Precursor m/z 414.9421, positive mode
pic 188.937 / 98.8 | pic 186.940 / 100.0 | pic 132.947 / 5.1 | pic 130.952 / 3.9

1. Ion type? [M+H]+
2. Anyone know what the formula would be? C14H11BrN2O4S2
3. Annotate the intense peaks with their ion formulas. 186.940 C6H4BrO2+
4. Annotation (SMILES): Cc1cc(Br)oc1C(=O)Nc1nc2ccc(S(C)(=O)=O)cc2s1
5. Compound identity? 5-bromo-N-(6-methanesulfonyl-1,3-benzothiazol-2-yl)-3-methylfuran-2-carboxamide
6. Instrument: Bruker timsTOF Pro 2
7. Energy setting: 40 eV
8. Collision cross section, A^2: 190.8
